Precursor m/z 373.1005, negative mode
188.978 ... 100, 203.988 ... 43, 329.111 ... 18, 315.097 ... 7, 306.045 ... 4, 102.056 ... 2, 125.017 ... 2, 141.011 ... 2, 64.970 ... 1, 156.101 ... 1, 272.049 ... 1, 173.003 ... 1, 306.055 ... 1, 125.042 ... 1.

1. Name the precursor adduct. [M-H]-
2. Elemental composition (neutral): C16H23ClN2O4S
3. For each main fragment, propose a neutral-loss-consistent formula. 329.111 C15H22ClN2O2S-; 315.097 C14H20ClN2O2S-; 203.988 C7H7ClNO2S-; 188.978 C7H6ClO2S-
4. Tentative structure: CCN(CC(=O)O)C1CCN(S(=O)(=O)c2cccc(Cl)c2C)CC1
5. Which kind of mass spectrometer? Bruker timsTOF Pro 2
6. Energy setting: 40 eV
7. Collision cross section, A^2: 193.5
